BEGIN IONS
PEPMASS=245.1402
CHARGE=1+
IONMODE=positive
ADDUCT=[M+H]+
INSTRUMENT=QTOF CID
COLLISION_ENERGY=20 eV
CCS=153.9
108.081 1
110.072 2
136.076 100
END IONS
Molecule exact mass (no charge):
244.1324
Which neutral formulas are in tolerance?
C13H16N4O (+2.1 ppm), C13H24S2 (+4.0 ppm), C8H16F4N4 (+7.4 ppm), C12H20O5 (+7.6 ppm); 9 CHNOPSFCl formulas within 10 ppm
What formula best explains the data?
C13H16N4O
Q: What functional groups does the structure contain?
pyridine, pyrimidine
In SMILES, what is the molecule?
Cc1ccnc(NCc2c(C)cc(C)[nH]c2=O)n1
